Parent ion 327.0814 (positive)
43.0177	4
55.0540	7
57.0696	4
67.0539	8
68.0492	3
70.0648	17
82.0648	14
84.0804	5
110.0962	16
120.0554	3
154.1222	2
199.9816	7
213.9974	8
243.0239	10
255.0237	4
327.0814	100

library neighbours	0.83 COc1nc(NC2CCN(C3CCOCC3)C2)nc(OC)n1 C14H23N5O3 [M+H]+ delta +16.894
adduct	[M+H]+
formula	C13H19BrN4O
fragments	110.0962 C7H12N+, 82.0648 C5H8N+, 70.0648 C4H8N+
diagnostic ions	70.0648 = pyrrolinium (proline/pyrrolidine immonium), 57.0696 = butyl cation
groups	tertiary amine, pyrrolidine, pyrimidine, aryl bromide
smiles	Brc1cnc(NC2CCN(C3CCOCC3)C2)nc1
instrument	Orbitrap ID-X, MSn scans merged into one pseudo-MS2
collision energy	NCE 20/40/45/60 merged
